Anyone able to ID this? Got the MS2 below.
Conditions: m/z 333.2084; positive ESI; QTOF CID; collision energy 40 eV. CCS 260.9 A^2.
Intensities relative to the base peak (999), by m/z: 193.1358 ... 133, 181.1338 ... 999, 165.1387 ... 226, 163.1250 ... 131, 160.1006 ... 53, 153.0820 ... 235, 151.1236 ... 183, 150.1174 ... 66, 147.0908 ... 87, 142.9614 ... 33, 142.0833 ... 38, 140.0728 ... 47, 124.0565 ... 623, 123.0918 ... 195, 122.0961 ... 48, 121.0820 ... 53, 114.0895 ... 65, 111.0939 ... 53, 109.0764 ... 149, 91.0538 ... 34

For [M+H]+ the neutral molecule weighs 333.2084 - 1.0073 = 332.2011.
Of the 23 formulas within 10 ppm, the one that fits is C18H25FN4O (-0.3 ppm, RDBE 8).
Sub-formulas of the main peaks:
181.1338 C10H17N2O+, loss of C8H9FN2
165.1387 C10H17N2+, loss of C8H9FN2O
153.0820 C8H10FN2+, loss of C10H16N2O
147.0908 C9H11N2+, loss of C9H15FN2O
140.0728 C7H9FN2+, loss of C11H17N2O
124.0565 C7H7FN+, loss of C11H19N3O
123.0918 C7H11N2+, loss of C11H15FN2O
114.0895 C6H12NO+, loss of C12H14FN3
109.0764 C6H9N2+, loss of C12H17FN2O
Substructure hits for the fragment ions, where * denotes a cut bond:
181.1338 *C1CCOC1c1c(C)nn(C)c1C
153.0820 *CNC(C)c1ccc(F)cn1
140.0728 *NC(C)c1ccc(F)cn1
124.0565 *C(C)c1ccc(F)cn1
In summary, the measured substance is Cc1nn(C)c(C)c1C1OCCC1CNC(C)c1ccc(F)cn1, of composition C18H25FN4O.
Chiral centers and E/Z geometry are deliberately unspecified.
